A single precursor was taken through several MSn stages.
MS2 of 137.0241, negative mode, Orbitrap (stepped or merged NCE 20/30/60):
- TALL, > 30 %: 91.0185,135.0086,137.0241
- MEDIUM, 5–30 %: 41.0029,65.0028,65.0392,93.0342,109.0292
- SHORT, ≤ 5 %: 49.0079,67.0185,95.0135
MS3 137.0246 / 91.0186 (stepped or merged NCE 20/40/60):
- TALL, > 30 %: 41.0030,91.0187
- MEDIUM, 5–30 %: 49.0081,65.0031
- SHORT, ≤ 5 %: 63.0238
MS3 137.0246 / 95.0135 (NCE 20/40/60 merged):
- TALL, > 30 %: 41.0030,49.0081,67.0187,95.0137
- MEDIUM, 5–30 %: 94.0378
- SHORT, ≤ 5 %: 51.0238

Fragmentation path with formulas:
C7H5O3-, minus CH2O2 gives C6H3O-
C7H5O3-, minus C2H2O gives C5H3O2-
ADDUCT: [M-H]-
FORMULA: C7H6O3
SMILES: O=Cc1ccc(O)cc1O
NAME: 2,4-DIHYDROXYBENZALDEHYDE
REPORTED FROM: Morus macroura, Morus alba and 2 more
